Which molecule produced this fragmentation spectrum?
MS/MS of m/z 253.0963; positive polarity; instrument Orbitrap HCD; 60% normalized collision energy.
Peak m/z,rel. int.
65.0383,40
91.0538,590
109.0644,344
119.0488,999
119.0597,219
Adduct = [M+H]+
Neutral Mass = 252.0899
Fragments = 119.0597 C7H7N2+, 119.0488 C8H7O+, 91.0538 C7H7+
Formula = C15H12N2O2
Groups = amide, benzene ring
Smiles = Cc1ccc(C(=O)Nc2noc3ccccc23)cc1
Name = BAMB-4
